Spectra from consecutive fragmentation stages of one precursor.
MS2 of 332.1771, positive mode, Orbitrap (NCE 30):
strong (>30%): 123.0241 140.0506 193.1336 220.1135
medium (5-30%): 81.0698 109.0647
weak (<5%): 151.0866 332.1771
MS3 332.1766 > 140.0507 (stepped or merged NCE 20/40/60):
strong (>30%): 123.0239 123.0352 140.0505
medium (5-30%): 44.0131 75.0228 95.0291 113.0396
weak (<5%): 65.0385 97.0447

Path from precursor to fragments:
C18H23FN3O2+ -(C11H16N2O)-> C7H7FNO+
adduct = [M+H]+
formula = C18H22FN3O2
smiles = c1(F)ccccc1C(=O)NC1(c2nc(C(C)C)no2)CCCCC1
name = 2-FLUORO-N-{1-[3-(PROPAN-2-YL)-1,2,4-OXADIAZOL-5-YL]CYCLOHEXYL}BENZAMIDE
